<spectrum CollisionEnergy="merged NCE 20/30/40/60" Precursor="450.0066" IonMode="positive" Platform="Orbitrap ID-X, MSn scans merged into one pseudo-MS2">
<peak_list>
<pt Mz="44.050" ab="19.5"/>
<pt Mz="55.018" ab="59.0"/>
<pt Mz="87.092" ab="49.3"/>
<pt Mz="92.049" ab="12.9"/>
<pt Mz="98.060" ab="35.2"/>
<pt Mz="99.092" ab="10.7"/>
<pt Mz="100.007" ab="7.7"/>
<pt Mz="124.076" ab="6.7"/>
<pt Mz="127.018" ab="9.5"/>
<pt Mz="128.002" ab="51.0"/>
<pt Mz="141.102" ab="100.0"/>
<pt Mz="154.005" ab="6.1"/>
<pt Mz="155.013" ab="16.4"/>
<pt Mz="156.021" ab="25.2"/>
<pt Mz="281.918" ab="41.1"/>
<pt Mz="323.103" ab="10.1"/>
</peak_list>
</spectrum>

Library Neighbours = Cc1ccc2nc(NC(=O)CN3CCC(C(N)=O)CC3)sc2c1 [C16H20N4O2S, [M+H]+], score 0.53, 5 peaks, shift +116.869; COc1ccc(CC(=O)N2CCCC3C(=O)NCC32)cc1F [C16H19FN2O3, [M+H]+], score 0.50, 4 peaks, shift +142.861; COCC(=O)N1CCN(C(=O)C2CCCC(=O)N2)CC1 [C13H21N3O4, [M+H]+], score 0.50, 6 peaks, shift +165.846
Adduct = [M+H]+
Formula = C15H17ClIN3O3
Precursor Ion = C15H18ClIN3O3+
Fragments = 141.102 C7H13N2O+; 128.002 C6H5ClO+; 55.018 C3H3O+
Name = K-Ras(G12C) inhibitor 12
Smiles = Oc1cc(Cl)c(I)cc1NCC(=O)N1CCN(C(=O)C=C)CC1
